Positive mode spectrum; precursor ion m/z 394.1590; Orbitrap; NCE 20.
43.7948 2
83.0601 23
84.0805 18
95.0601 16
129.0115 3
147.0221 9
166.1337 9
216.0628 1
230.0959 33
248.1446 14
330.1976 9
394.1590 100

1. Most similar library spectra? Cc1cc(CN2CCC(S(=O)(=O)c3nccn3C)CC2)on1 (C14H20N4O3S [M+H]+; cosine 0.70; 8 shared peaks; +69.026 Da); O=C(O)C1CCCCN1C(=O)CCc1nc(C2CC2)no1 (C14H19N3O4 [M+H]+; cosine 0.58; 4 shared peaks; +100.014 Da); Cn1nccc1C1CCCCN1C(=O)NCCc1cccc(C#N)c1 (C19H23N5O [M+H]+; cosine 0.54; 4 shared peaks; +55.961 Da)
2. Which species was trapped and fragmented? [M+H]+
3. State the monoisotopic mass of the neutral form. 393.1522
4. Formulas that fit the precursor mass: C19H24FN3O3S (-1.3 ppm), C13H27Cl2F2N5O2 (+1.9 ppm), C12H27ClF2N5O3P (+2.3 ppm), C21H28ClNO2S (-3.1 ppm), C17H24ClN7S (+3.8 ppm); 58 CHNOPSFCl formulas within 5 ppm
5. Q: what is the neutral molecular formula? C19H24FN3O3S
6. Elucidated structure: c1(F)ccc(CCC(=O)N2CCC(S(=O)(=O)c3nccn3C)CC2)cc1C
